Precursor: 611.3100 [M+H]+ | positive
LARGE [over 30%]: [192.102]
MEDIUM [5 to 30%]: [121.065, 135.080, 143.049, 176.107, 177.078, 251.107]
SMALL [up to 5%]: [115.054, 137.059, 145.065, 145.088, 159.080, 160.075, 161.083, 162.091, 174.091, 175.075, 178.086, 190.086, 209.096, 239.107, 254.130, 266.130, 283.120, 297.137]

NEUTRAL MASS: 610.3043
FORMULA: C37H42N2O6
PRECURSOR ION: C37H43N2O6+
FRAGMENTS: 192.102 C11H14NO2+, 177.078 C10H11NO2+, 121.065 C8H9O+
DIAGNOSTIC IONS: 121.065 = methoxybenzyl
CLASS: Isoquinolines and derivatives / Benzylisoquinolines
SMILES: COc1ccc(CC2c3cc(Oc4cc(CC5c6cc(O)c(OC)cc6CCN5C)ccc4O)c(OC)cc3CCN2C)cc1
NAME: Isoliensinine
INSTRUMENT: Orbitrap ID-X
COLLISION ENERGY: NCE 60
